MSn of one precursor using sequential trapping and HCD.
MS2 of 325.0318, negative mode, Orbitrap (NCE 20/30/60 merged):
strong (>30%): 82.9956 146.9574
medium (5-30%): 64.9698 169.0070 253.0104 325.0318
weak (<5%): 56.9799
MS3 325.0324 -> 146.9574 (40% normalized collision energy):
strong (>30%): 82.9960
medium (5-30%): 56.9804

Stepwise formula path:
C13H13N2O4S2- -(C9H10N2O2)-> C4H3O2S2-
{"adduct": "[M-H]-", "formula": "C13H14N2O4S2", "smiles": "CC(C(=O)O)N(Cc1cccnc1)S(=O)(=O)c1ccsc1"}
